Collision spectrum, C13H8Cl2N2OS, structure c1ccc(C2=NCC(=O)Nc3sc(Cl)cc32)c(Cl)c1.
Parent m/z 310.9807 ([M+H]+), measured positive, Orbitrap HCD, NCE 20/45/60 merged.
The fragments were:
118.971 = 141 C4H4ClS+,
125.015 = 42 C7H6Cl+,
145.982 = 244 C5H5ClNS+,
203.037 = 73,
211.033 = 40 C12H7N2S+,
212.040 = 28 C12H8N2S+,
213.048 = 60 C12H9N2S+,
234.001 = 169 C11H7ClN2S+,
247.009 = 105 C12H8ClN2S+,
248.017 = 133 C12H9ClN2S+,
282.986 = 210 C12H9Cl2N2S+,
310.981 = 1000 C13H9Cl2N2OS+
